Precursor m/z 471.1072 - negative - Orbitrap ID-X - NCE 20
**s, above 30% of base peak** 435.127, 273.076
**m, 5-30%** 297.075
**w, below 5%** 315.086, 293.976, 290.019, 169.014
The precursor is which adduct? [M+Cl]-. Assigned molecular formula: C21H24O10. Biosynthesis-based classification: Shikimates and Phenylpropanoids / Flavonoids. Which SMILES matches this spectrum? O=C(CCc1ccc(O)cc1)c1c(O)cc(OC2OC(CO)C(O)C(O)C2O)cc1O. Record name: Trilobatin. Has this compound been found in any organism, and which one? Lithocarpus polystachyus, Lithocarpus litseifolius, Lithocarpus pachyphyllus, Balanophora tobiracola and others.
